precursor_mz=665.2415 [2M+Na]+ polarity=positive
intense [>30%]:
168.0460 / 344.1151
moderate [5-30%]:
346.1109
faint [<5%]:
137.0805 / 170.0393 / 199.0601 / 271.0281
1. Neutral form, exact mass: 321.1259
2. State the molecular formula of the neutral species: C14H19N5O2S
3. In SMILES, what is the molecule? CCN(CC)C(=O)CSc1nncn1-c1ccc(OC)nc1
4. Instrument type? Bruker timsTOF Pro 2
5. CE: 60 eV
6. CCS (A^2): 267.5
